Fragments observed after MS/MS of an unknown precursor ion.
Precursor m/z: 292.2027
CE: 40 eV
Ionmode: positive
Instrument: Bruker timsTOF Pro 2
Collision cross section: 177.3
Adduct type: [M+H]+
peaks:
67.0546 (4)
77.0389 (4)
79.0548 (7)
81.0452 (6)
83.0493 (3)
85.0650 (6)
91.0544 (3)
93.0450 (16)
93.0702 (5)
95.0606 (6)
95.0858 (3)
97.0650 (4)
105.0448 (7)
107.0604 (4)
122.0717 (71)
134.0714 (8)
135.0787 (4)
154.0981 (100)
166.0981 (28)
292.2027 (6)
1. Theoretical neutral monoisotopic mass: 291.1947
2. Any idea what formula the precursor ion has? C16H26N3O2+
3. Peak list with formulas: 166.0981 C8H12N3O+, 154.0981 C7H12N3O+, 122.0717 C6H8N3+
4. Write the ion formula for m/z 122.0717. C6H8N3+
5. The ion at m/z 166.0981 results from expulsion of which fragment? C8H14O
6. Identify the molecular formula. C16H25N3O2
7. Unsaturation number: 6
8. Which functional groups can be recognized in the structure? methoxy, aniline nitrogen, pyrimidine
9. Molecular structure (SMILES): C1CCCOC1C(Nc1cc(C)nc(COC)n1)C1CC1
10. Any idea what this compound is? N-[cyclopropyl(oxan-2-yl)methyl]-2-(methoxymethyl)-6-methylpyrimidin-4-amine
